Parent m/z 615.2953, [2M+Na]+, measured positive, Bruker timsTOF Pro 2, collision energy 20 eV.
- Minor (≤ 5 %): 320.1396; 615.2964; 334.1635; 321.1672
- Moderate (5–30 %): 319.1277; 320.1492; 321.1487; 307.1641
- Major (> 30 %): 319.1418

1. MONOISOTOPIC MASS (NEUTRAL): 296.1525
2. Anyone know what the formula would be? C18H20N2O2
3. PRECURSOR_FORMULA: C36H40N4NaO4+
4. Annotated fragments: 319.1418 C18H20N2NaO2+
